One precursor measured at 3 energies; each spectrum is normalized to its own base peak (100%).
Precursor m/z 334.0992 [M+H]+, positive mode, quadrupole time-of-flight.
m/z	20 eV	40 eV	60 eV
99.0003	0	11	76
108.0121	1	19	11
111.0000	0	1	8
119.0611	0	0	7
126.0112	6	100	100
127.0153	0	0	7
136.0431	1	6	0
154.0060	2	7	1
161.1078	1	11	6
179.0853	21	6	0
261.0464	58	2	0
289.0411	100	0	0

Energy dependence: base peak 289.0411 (C11H14ClN2O3S+) at low CE -> 126.0112 (C6H5ClN+) at high CE.
- Exercise: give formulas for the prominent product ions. 289.0411 C11H14ClN2O3S+; 261.0464 C10H14ClN2O2S+; 179.0853 C6H15N2O2S+; 161.1078 C10H13N2+; 126.0112 C6H5ClN+; 108.0121 C2H6NO2S+
- Elemental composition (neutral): C13H20ClN3O3S
- Write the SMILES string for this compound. CCCN(CC(=O)Nc1ccc(Cl)cc1)S(=O)(=O)N(C)C
